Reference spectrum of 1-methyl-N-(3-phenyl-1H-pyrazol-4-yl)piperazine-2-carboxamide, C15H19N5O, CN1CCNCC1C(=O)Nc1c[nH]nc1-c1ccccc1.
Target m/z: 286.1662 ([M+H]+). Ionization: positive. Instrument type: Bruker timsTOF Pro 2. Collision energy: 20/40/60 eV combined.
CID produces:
abundant (30-100%)	99.0922 [C5H11N2+]
less abundant (5-30%)	70.0652 [C4H8N+],84.0683 [C4H8N2+],125.0714 [C6H9N2O+],286.1666 [C15H20N5O+]
low abundance (0-5%)	222.1604
CCS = 171.9
